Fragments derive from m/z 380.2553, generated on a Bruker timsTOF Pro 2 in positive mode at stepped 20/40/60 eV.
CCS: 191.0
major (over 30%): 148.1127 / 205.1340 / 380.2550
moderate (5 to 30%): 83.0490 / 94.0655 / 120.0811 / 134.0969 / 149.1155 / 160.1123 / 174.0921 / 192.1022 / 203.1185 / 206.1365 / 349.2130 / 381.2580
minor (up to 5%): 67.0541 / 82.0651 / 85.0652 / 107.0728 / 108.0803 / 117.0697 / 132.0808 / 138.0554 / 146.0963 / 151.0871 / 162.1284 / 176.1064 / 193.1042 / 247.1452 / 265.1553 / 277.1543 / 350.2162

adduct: [M+H]+
formula: C20H33N3O4
smiles: CNC(=O)c1ccc(C2CCCCN2CC(O)COC2CCOCC2)n1C
